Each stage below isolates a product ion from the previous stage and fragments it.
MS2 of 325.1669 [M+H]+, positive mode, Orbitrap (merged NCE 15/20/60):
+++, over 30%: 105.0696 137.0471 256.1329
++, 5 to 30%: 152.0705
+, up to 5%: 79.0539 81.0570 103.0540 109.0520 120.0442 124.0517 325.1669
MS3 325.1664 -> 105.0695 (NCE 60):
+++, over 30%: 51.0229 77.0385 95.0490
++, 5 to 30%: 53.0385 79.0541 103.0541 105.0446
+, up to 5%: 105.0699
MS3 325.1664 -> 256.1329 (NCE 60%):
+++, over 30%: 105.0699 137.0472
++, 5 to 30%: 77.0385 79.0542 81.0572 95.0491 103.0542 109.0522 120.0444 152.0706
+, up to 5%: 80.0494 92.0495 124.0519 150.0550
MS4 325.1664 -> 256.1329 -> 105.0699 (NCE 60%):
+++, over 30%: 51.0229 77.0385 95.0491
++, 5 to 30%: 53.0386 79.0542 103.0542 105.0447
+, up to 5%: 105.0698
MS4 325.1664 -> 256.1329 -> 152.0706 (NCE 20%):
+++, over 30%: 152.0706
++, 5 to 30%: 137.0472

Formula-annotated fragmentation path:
C18H21N4O2+ -(C10H12N4O2)-> C8H9+
C18H21N4O2+ -(C2H3N3)-> C16H18NO2+ -(C8H9NO2)-> C8H9+
C18H21N4O2+ -(C2H3N3)-> C16H18NO2+ -(C8H8)-> C8H10NO2+
1. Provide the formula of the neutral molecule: C18H20N4O2
2. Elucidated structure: COc1cc(CNn2cnnc2)ccc1OCCc1ccccc1
